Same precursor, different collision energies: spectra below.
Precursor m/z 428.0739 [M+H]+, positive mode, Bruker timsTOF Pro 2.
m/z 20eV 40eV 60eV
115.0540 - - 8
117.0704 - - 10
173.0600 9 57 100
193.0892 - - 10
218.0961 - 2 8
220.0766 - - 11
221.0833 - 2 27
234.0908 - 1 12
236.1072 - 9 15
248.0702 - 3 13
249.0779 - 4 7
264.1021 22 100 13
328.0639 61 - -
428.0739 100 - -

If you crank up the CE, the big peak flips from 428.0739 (C20H18N3O4S2+) to 173.0600 (C11H9O2+).
Major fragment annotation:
328.0639 C17H14NO4S+, 264.1021 C17H14NO2+, 236.1072 C16H14NO+, 220.0766 C15H10NO+, 173.0600 C11H9O2+
Formula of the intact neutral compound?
C20H17N3O4S2
Structure, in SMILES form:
Cc1ccc2oc(C(=O)Nc3ccc(S(=O)(=O)Nc4nccs4)cc3)c(C)c2c1
